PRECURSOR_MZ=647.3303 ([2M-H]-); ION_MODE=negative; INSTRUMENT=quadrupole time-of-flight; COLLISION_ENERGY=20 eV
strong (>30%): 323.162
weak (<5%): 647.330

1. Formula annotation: C16H24N2O5
